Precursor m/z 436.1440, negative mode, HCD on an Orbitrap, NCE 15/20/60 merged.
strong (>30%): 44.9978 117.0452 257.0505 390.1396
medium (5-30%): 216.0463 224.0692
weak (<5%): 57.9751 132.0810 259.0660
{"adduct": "[M+HCOO]-", "neutral_mass": "391.1467", "candidate_formulas": "C16H21F4N5S (+1.1 ppm), C21H21N5OS (-2.3 ppm), C14H23F5N3O2P (+2.5 ppm), C15H32Cl2NO4P (+3.1 ppm), C15H26ClN5O3S (+3.3 ppm); 52 CHNOPSFCl formulas within 5 ppm", "formula": "C21H21N5OS", "rdbe": "14", "smiles": "O=C(CSc1nnc2n1CCN2c1ccccc1)N1CCCc2ccccc21"}
